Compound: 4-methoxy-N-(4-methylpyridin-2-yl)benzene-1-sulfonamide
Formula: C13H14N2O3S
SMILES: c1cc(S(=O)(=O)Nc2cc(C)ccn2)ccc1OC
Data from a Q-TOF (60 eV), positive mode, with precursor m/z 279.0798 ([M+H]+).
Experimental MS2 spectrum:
strong (>30%): 77.0387 [C6H5+] 80.0495 [C5H6N+] 81.0572 92.0257 [C6H4O+]
medium (5-30%): 95.0495 [C6H7O+] 108.0685 [C6H8N2+] 169.0768 170.0843
CCS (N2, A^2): 161.6
